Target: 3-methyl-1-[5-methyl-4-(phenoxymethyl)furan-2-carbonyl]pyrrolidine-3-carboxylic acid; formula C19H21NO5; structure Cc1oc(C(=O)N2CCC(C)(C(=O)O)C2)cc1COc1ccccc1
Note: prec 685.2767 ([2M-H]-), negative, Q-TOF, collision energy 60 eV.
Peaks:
93.0351, 100 (C6H5O-)
187.0745, 5 (C12H11O2-)
204.1016, 8 (C12H14NO2-)
205.1088, 6
298.1451, 53 (C18H20NO3-)
312.1266, 3 (C18H18NO4-)
342.1367, 59 (C19H20NO5-)
